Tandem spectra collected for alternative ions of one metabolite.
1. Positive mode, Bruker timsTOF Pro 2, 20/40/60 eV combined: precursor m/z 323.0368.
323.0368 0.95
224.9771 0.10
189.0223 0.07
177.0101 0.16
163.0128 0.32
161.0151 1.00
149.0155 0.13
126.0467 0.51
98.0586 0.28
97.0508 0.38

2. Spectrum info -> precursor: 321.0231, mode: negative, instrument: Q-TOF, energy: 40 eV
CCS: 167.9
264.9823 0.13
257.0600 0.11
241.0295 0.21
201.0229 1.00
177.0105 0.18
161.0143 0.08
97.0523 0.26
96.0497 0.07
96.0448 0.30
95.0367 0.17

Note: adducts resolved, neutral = 322.0295 from 323.0368 as [M+H]+, 322.0304 from 321.0231 as [M-H]-.
1. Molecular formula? C13H11ClN4O2S
2. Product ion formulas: from the [M+H]+ precursor, 224.9771 C10H6ClO2S+; 161.0151 C10H6Cl+; 126.0467 C10H6+; 97.0508 C3H5N4+
3. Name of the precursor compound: 4-chloro-N-(1-methyl-1H-1,2,4-triazol-5-yl)naphthalene-1-sulfonamide
4. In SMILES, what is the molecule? c1(S(=O)(=O)Nc2ncnn2C)ccc(Cl)c2ccccc12
